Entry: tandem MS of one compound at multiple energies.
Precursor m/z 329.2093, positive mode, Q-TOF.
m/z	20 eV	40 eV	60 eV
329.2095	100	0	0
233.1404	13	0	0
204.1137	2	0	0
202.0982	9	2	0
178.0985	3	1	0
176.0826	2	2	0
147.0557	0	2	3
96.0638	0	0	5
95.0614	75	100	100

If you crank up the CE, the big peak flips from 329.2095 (C17H25N6O+) to 95.0614 (C5H7N2+).
Determine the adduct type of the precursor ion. [M+H]+
List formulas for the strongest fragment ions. 233.1404 C12H17N4O+; 95.0614 C5H7N2+
From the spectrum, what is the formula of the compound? C17H24N6O
State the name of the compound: N-methyl-2-{4-[(1-methyl-1H-pyrazol-4-yl)methyl]-1,4-diazepan-1-yl}pyridine-3-carboxamide
Putative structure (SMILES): CNC(=O)c1cccnc1N1CCCN(Cc2cnn(C)c2)CC1
